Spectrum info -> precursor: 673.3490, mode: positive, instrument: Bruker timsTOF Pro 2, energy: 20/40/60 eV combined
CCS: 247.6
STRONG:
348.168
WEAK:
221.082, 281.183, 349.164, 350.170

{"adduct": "[2M+Na]+", "formula": "C19H23N3O2", "fragments": "348.168 C19H23N3NaO2+", "rdbe": "10"}
